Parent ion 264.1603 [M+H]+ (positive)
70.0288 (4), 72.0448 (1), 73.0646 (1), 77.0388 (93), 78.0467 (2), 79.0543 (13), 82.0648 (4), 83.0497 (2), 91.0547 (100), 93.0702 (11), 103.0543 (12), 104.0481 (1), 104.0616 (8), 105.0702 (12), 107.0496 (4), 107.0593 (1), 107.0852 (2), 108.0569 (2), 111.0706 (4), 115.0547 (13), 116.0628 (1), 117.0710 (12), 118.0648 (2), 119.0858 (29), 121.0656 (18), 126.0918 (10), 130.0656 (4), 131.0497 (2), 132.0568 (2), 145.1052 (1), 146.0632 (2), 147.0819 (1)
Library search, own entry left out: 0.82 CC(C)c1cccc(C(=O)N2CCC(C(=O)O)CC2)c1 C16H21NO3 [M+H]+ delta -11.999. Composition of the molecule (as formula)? C15H21NO3. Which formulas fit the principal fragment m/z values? 121.0656 C8H9O+; 119.0858 C9H11+; 117.0710 C9H9+; 115.0547 C9H7+; 105.0702 C8H9+; 91.0547 C7H7+; 79.0543 C6H7+; 77.0388 C6H5+. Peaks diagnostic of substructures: 91.0547 = benzyl/tropylium, 77.0388 = phenyl. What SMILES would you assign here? Cc1ccc2c(c1)CN(C(=O)C(O)C(C)C)CCO2. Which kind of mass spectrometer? Bruker timsTOF Pro 2. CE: 60 eV. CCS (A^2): 160.2.
